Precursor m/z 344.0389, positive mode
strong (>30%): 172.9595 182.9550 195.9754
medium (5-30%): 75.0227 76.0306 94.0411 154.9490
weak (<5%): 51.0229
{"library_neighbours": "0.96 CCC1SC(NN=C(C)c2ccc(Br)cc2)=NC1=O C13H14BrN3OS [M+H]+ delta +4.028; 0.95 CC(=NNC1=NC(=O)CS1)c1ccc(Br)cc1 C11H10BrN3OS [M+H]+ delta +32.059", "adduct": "[M+H]+", "formula": "C16H14BrN3O", "fragments": "195.9754 C8H7BrN+, 154.9490 C6H4Br+, 76.0306 C6H4+, 75.0227 C6H3+", "smiles": "CC(=Nn1c(C)cc(C)c(C#N)c1=O)c1ccc(Br)cc1", "name": "1-{[(1E)-1-(4-bromophenyl)ethylidene]amino}-4,6-dimethyl-2-oxo-1,2-dihydropyridine-3-carbonitrile", "instrument": "Orbitrap ID-X", "collision_energy": "NCE 60"}
